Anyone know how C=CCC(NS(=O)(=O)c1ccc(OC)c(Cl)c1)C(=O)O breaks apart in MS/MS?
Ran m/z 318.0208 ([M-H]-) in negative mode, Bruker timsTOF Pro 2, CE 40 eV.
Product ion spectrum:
S, over 30%:
111.001, 140.998, 204.968, 219.984
M, 5 to 30%:
141.011
W, up to 5%:
141.982, 189.950, 205.976
CCS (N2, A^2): 169.5
